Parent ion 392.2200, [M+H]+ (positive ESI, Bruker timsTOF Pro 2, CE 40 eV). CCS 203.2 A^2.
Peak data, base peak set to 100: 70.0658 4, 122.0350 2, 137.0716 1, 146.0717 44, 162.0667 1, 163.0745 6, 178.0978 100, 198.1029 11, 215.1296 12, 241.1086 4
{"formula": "C21H25N7O", "smiles": "C1(c2nc(-c3ccccc3)n[nH]2)CCCN1C(=O)Nc1cnc(C(C)(C)C)nc1"}
